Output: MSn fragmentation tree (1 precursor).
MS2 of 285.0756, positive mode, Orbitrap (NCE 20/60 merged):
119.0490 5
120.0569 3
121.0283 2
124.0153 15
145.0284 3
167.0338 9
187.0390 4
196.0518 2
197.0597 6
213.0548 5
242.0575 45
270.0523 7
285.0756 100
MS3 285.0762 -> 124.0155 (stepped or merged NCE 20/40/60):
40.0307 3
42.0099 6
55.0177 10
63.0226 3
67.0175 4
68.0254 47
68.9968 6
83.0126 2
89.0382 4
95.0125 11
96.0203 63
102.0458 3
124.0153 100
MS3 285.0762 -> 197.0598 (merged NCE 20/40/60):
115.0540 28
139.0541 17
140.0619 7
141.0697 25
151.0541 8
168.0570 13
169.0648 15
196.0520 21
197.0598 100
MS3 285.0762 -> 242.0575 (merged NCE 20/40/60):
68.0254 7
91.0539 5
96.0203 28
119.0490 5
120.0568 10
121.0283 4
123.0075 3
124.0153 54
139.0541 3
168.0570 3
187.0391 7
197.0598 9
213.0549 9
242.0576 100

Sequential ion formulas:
C16H13O5+ -(C2H3O)-> C14H10O4+
Adduct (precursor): [M+H]+. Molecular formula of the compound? C16H12O5. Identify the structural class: Flavonoids / O-methylated flavonoids. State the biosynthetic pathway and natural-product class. Shikimates and Phenylpropanoids > Flavonoids > Flavones. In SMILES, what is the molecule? COc1cc(O)c2c(=O)cc(-c3ccc(O)cc3)oc2c1. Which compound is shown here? Genkwanin.
